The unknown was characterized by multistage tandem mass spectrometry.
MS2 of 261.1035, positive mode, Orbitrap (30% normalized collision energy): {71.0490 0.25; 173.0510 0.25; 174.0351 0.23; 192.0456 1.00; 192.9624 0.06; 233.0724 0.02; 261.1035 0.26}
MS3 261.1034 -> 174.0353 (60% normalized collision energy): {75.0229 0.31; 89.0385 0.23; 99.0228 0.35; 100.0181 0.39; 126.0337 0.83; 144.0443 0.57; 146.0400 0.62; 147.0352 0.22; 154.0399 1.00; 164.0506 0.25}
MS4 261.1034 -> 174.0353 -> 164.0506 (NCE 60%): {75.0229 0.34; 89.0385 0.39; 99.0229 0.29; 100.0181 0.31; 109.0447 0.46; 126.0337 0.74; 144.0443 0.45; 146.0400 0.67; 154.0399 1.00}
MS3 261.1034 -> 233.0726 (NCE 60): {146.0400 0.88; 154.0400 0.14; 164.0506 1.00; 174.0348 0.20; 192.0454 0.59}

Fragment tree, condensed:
C14H14FN2O2+ -(C4H9NO)-> C10H5FNO+
C14H14FN2O2+ -(C2H4)-> C12H10FN2O2+
Adduct: [M+H]+
Formula: C14H13FN2O2
Smiles: O=C(NC1CCOC1)c1cc(F)cc2cccnc12
